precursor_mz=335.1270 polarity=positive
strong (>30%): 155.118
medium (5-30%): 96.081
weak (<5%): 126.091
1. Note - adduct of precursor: [M+H]+
2. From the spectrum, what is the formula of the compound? C16H19ClN4O2
3. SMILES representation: Clc1ccc(-c2noc(CN3CCCC(NC(C)=O)C3)n2)cc1
4. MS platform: Orbitrap ID-X
5. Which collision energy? 30% (normalized)
